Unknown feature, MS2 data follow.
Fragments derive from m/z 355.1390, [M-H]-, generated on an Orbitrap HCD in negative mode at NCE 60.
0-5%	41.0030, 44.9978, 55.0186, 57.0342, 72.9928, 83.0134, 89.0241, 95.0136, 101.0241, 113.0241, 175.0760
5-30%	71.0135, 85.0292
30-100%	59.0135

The [M-H]- assignment implies a neutral mass of 355.1390 + 1.0073 = 356.1463 Da.
38 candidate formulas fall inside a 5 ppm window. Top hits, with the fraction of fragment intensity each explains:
C17H24O8 -2.4 ppm, 100%
C21H24O3S +4.7 ppm, 100%
C18H28O3S2 -4.8 ppm, 100%
Equal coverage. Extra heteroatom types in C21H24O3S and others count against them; C17H24O8 stands (-2.4 ppm, RDBE 6).
Major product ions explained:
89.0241 C3H5O3-, loss of C14H18O5
85.0292 C4H5O2-, loss of C13H18O6
71.0135 C3H3O2-, loss of C14H20O6
59.0135 C2H3O2-, loss of C15H20O6; acetate or sugar cross-ring ion
Observed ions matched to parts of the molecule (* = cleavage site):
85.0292 *CC(*)CC(=O)O
71.0135 *C(*)CC(=O)O
59.0135 *CC(=O)O
Best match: O=C(O)CC(CCc1ccccc1)OC1OC(CO)C(O)C(O)C1O [C17H24O8]
Class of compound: Lipids and lipid-like molecules > Fatty Acyls > Fatty acyl glycosides
